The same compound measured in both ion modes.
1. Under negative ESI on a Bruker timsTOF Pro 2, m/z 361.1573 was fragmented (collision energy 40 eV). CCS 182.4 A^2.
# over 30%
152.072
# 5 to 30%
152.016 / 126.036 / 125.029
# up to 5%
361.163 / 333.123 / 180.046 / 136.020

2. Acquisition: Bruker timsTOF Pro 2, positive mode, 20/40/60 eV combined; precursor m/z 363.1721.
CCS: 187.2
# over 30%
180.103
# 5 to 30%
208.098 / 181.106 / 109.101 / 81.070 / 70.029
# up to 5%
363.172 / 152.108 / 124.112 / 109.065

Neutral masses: 362.1646 from 361.1573 as [M-H]-; 362.1648 from 363.1721 as [M+H]+.
formula	C19H23FN2O4
fragments	from the [M-H]- precursor, 152.072 C8H10NO2-; 152.016 C7H3FNO2-; 126.036 C6H5FNO-; 125.029 C6H4FNO-
smiles	CCOc1cc(F)ccc1NC(=O)C(C)N1C(=O)C2CCCCC2C1=O
